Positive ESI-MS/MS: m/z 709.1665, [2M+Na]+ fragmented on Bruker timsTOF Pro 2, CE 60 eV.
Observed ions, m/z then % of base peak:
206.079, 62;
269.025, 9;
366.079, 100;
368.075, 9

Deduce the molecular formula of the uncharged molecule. C15H18FNO5S. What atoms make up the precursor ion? C30H36F2N2NaO10S2+. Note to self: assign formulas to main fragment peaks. 206.079 C9H13NNaO3+. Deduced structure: C(=O)(O)C1CCCN1C(=O)CC(C)S(=O)(=O)c1ccc(F)cc1.
